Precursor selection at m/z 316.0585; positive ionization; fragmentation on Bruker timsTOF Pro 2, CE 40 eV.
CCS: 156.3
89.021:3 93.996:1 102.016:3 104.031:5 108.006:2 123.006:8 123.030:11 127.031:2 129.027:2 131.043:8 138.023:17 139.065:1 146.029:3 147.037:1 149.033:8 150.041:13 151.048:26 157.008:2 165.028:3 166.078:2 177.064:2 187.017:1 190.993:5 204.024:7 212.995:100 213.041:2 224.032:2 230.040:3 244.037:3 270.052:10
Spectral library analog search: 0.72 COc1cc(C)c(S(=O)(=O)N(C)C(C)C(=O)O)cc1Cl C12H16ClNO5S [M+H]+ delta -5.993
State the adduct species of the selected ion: [M+H]+
Write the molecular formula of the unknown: C9H12F3N3O4S
Determine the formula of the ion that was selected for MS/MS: C9H13F3N3O4S+
Which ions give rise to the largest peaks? 212.995 C5H4F3N2O2S+, 151.048 C5H6F3N2+, 138.023 C3H8NO3S+
Please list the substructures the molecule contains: carboxylic acid; sulfonamide; pyrazole; trifluoromethyl
What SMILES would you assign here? CC(C(=O)O)N(C)S(=O)(=O)c1c(C(F)(F)F)cnn1C
